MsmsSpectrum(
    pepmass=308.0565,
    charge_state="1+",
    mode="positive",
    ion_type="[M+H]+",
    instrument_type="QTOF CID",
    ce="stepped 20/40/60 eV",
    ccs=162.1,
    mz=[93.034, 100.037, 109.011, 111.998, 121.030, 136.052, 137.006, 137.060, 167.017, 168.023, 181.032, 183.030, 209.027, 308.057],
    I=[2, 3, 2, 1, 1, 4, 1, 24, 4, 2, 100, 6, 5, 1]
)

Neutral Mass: 307.0490
Precursor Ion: C12H13F3NO3S+
Fragments: 209.027 C10H9O3S+, 167.017 C8H7O2S+, 137.060 C8H9O2+, 136.052 C8H8O2+, 100.037 C2H5F3N+
Formula: C12H12F3NO3S
Rdbe: 6
Groups: amide, thioether, benzene ring, trifluoromethyl
Smiles: O=C(CSc1ccc2c(c1)OCCO2)NCC(F)(F)F
